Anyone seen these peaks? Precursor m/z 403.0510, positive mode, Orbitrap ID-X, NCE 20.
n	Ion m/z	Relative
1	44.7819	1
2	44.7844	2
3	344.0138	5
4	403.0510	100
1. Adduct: [M+H]+
2. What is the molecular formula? C16H15BrN6O2
3. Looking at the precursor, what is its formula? C16H16BrN6O2+
4. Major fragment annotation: 344.0138 C14H11BrN5O+
5. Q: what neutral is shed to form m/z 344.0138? C2H5NO
6. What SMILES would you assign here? n1cc(Nc2cc(Oc3ccccc3Br)ncn2)cn1CC(=O)NC
